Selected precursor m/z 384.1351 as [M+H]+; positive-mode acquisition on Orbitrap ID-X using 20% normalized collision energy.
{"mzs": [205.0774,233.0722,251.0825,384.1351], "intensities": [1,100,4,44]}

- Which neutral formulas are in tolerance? C20H18FN3O4 (-0.8 ppm), C12H23Cl2F4N5 (+3.0 ppm), C18H18ClN7O (+4.4 ppm), C17H18N7O2P (+4.9 ppm); 60 CHNOPSFCl formulas within 5 ppm
- Give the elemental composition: C20H18FN3O4
- Assign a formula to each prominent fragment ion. 233.0722 C12H10FN2O2+
- SMILES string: c1(C(=O)Nc2ccc3c(c2)OCCO3)nn(-c2ccc(F)cc2)cc1OCC
